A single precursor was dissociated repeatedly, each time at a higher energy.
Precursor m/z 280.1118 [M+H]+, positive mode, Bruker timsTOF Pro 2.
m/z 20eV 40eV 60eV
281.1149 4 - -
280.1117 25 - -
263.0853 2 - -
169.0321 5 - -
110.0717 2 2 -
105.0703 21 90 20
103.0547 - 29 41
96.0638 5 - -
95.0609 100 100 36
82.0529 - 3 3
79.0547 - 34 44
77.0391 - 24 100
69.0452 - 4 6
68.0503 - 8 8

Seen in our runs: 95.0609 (C5H7N2+) tops the low-energy scan, 77.0391 (C6H5+) tops the high-energy scan.
Question: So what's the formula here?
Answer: C13H17N3O2S
Question: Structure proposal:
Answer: c1n[nH]cc1CCNS(=O)(=O)c1ccccc1CC
